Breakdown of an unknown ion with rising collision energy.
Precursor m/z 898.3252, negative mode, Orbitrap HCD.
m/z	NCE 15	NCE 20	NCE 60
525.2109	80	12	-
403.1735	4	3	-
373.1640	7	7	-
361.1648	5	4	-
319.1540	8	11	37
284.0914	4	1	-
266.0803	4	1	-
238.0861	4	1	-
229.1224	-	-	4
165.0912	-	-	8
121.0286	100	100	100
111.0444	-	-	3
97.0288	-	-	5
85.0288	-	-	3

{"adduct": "[M+HCOO]-", "formula": "C47H51NO14", "class": "Diterpenoids", "smiles": "CC(=O)OC1C(=O)C2(C)C(O)CC3OCC3(OC(C)=O)C2C(OC(=O)c2ccccc2)C2(O)CC(OC(=O)C(O)C(NC(=O)c3ccccc3)c3ccccc3)C(C)=C1C2(C)C", "reported_from": "Taxus cuspidata, Taxus baccata, Taxus brevifolia, among others"}
